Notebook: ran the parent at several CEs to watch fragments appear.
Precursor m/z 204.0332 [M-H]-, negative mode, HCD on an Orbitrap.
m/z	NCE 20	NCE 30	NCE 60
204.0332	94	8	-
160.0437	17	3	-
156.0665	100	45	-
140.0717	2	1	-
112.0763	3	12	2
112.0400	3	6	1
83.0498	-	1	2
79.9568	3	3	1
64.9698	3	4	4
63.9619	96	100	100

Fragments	160.0437 C6H10NO2S-, 112.0763 C6H10NO-, 63.9619 O2S-
Formula	C7H11NO4S
Smiles	OC(=O)C12CCCN1S(=O)(=O)CC2
